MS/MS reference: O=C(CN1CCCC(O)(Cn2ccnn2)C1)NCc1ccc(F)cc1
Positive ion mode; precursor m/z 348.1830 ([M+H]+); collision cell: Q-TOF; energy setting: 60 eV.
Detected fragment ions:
data = [(70.0656, 3), (77.0393, 3), (79.0544, 2), (80.0496, 6), (81.0701, 6), (82.0656, 3), (83.0297, 10), (94.0661, 5), (96.0812, 18), (98.0606, 3), (98.0966, 6), (108.0812, 16), (109.0456, 100), (109.0883, 9), (110.0971, 11), (112.0764, 3), (124.0773, 3), (126.0918, 11)]
CCS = 184.2
